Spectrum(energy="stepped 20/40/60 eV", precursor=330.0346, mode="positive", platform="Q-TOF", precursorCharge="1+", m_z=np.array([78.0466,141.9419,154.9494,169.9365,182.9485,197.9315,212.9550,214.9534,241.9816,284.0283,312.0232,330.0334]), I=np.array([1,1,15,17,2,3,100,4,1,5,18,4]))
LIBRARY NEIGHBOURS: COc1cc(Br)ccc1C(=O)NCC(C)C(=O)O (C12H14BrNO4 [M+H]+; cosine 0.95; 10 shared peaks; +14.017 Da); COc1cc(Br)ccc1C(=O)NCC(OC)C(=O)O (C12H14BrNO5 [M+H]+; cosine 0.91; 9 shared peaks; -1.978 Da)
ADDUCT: [M+H]+
FORMULA: C13H16BrNO4
SMILES: COc1cc(Br)ccc1C(=O)NCC(C)(C)C(=O)O
